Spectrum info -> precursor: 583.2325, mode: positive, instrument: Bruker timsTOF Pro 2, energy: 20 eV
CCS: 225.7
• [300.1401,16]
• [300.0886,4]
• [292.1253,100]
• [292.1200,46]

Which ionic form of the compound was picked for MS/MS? [2M+H]+. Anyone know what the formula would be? C16H13N5O. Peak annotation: 292.1200 C16H14N5O+.
